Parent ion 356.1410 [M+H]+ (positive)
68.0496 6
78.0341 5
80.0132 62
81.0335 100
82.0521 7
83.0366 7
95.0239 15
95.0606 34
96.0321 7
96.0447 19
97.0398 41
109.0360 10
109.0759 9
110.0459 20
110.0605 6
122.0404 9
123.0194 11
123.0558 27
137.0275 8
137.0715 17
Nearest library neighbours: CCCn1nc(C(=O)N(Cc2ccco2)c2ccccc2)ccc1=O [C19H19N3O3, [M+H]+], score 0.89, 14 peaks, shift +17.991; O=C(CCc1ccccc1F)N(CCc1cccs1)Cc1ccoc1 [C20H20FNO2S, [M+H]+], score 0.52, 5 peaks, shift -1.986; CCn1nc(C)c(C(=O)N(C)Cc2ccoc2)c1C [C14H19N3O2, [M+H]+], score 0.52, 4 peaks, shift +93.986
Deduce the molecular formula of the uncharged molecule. C19H18FN3O3
Interpreted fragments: 123.0558 C6H7N2O+; 97.0398 C4H5N2O+; 95.0606 C5H7N2+; 81.0335 C5H5O+; 80.0132 C4H2NO+
Structure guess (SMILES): c1cc(=O)n(CCC)nc1C(=O)N(Cc1ccco1)c1ccccc1F
Instrument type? Bruker timsTOF Pro 2
CE: 60 eV
CCS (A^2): 180.6
